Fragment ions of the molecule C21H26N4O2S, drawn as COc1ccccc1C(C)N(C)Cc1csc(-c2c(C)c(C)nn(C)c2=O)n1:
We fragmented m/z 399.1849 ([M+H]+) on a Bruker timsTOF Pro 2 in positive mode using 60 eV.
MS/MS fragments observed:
[70.9950,5]
[77.0387,23] (C6H5+)
[79.0543,30] (C6H7+)
[91.0546,3] (C7H7+)
[103.0547,27] (C8H7+)
[105.0704,100] (C8H9+)
[120.0573,12]
[135.0809,60] (C9H11O+)
[164.0825,52]
[206.0754,6] (C10H12N3S+)
[234.0700,12] (C11H12N3OS+)
Ion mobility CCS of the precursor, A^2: 193.6
